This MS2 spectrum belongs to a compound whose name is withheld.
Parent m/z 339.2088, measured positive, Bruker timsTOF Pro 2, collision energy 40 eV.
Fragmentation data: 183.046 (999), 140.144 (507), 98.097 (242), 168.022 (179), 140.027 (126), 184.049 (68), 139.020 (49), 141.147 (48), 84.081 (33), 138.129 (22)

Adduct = [M+H]+
Formula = C18H27FN2O3
Smiles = O(C)c1ccc(F)c(C(=O)NC2CCN(CCCC)CC2)c1OC
Name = N-(1-butylpiperidin-4-yl)-6-fluoro-2,3-dimethoxybenzamide
